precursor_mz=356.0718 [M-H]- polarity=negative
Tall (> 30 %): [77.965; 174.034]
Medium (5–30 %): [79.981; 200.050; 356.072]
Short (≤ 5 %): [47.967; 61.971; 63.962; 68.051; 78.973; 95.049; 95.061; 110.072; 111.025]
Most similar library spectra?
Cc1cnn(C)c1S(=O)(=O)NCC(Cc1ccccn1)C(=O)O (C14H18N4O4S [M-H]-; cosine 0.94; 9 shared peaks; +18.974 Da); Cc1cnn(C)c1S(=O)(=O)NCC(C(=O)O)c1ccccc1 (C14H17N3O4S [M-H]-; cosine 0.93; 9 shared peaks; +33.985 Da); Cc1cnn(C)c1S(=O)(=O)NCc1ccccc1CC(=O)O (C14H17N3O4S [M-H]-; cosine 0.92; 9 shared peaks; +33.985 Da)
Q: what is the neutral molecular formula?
C14H16FN3O5S
Deduce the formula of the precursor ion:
C14H15FN3O5S-
Peak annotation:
200.050 C7H10N3O2S-; 174.034 C5H8N3O2S-; 79.981 H2NO2S-; 77.965 NO2S-; 63.962 O2S-; 61.971 NOS-
Calculate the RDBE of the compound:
8
Which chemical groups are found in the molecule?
carboxylic acid; sulfonamide; benzene ring; pyrazole; aryl fluoride
In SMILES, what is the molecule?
Cc1cnn(C)c1S(=O)(=O)NCC(Oc1ccc(F)cc1)C(=O)O
MS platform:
Orbitrap ID-X, MSn scans merged into one pseudo-MS2
CE:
stepped or merged NCE 20/30/40/60
